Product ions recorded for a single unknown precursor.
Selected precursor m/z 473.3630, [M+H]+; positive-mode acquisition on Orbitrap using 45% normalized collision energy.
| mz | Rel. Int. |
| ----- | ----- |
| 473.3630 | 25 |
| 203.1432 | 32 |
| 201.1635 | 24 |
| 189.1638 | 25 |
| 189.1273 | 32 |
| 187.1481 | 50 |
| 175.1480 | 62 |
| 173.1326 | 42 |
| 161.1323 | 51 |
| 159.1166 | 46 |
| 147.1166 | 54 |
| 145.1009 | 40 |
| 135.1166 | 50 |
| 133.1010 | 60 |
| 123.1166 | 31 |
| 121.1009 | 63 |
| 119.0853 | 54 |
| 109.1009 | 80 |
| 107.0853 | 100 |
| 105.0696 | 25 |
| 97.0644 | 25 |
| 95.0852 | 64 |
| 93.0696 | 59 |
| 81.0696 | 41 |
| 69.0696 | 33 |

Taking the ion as [M+H]+, the neutral mass is 473.3630 - 1.0073 = 472.3557 Da.
Mass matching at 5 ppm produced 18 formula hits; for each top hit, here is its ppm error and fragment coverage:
C30H48O4 +1.0 ppm, 100%
C21H42F2N10 -1.0 ppm, 92%
C31H44N4 -1.9 ppm, 92%
C31H49FS +3.9 ppm, 92%
C28H45FN4O -4.3 ppm, 100%
Coverage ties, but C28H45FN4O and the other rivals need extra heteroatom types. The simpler C30H48O4 is right (+1.0 ppm; RDBE 7).
So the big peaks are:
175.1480 C13H19+, loss of C17H30O4
147.1166 C11H15+, loss of C19H34O4
133.1010 C10H13+, loss of C20H36O4
121.1009 C9H13+, loss of C21H36O4
119.0853 C9H11+, loss of C21H38O4
109.1009 C8H13+, loss of C22H36O4
107.0853 C8H11+, loss of C22H38O4
95.0852 C7H11+, loss of C23H38O4
93.0696 C7H9+, loss of C23H40O4
Our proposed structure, CC(C(O)C=CC(C)(C)O)C1CCC2(C)C3C(=O)C=C4C(CCC(O)C4(C)C)C3(C)CCC12C, matches the formula C30H48O4.
Compound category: Cucurbitacins
